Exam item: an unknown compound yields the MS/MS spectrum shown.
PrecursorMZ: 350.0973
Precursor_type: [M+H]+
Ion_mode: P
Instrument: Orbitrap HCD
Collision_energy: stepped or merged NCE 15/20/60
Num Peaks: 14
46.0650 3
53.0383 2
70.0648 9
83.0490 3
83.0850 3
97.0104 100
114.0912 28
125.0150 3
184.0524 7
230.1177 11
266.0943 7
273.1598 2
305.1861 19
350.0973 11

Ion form [M+H]+; neutral M computed as 350.0973 - 1.0073 = 349.0900.
Taking C18H20ClNO2S from the 47 candidates at 5 ppm (-0.9 ppm error, RDBE 9).
Diagnostic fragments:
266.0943 C14H17ClNO2+, loss of C4H4S
230.1177 C14H16NO2+, loss of C4H5ClS
184.0524 C9H11ClNO+, loss of C9H10OS
114.0912 C6H12NO+, loss of C12H9ClOS
97.0104 C5H5S+, loss of C13H16ClNO2
83.0490 C5H7O+, loss of C13H14ClNOS
70.0648 C4H8N+, loss of C14H13ClO2S
Q: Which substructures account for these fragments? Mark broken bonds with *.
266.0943 *CN(C(=O)Cc1ccccc1Cl)C1CCOCC1
230.1177 *CN(C(=O)Cc1ccccc1*)C1CCOCC1
184.0524 *CN(*)C(=O)Cc1ccccc1Cl
114.0912 *CN(*)C1CCOCC1
Candidate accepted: O=C(Cc1ccccc1Cl)N(Cc1cccs1)C1CCOCC1, C18H20ClNO2S.
